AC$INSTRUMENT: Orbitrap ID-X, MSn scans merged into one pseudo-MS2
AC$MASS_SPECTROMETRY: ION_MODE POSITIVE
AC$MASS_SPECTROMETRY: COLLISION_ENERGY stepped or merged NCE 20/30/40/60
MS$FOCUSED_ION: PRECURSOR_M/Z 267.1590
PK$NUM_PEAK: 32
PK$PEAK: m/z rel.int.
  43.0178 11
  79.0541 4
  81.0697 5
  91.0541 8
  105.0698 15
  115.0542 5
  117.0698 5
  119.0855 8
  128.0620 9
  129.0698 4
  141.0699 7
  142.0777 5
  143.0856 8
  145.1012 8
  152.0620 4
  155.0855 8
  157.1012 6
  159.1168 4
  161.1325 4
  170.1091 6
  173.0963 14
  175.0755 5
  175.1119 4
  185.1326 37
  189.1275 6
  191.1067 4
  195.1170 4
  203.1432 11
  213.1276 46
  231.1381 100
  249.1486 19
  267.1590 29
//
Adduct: [M+H]+
Neutral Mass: 266.1518
Formula: C15H22O4
Precursor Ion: C15H23O4+
Fragments: 249.1486 C15H21O3+; 231.1381 C15H19O2+; 213.1276 C15H17O+; 203.1432 C14H19O+; 185.1326 C14H17+; 173.0963 C12H13O+; 105.0698 C8H9+; 43.0178 C2H3O+
Rdbe: 5
Class: Prenol lipids / Terpene lactones
Groups: lactone, alcohol
Smiles: CC1=C2CC3C(CCC3(C)O)C(C)(O)CC2OC1=O
Name: Zedoalactone c
Main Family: Zingiberaceae
